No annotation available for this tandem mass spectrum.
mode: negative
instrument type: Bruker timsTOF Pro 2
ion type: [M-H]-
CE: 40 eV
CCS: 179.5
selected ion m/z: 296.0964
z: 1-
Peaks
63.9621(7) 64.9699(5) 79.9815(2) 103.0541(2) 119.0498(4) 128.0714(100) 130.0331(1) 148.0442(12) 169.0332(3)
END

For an [M-H]- ion, the uncharged species has mass 296.0964 + 1.0073 = 297.1037 Da.
formula_candidates=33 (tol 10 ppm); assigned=C14H19NO4S; error=+0.7 ppm; rdbe=6
Main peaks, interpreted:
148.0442 C5H10NO2S-, loss of C9H8O2
128.0714 C6H10NO2-, loss of C8H8O2S
64.9699 HO2S-, loss of C14H17NO2
63.9621 O2S-, loss of C14H18NO2
Fragment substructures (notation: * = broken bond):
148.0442 *C1CCN(S(*)(=O)=O)CC1
128.0714 *N1CCC(C(=O)O)CC1
Formula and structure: C14H19NO4S; O=C(O)C1CCN(S(=O)(=O)CCc2ccccc2)CC1
